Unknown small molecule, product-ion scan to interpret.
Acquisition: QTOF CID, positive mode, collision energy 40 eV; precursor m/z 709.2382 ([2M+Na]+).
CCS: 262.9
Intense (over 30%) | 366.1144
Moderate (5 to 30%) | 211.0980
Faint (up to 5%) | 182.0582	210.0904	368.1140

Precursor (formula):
C38H42N2NaO6S2+
m/z 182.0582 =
C10H9NNaO+
Which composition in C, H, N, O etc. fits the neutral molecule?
C19H21NO3S
Double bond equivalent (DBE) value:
10
Which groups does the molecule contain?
amide, methoxy, benzene ring
Assigned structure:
COc1cccc(S(=O)CC(=O)NC(c2ccccc2)C2CC2)c1
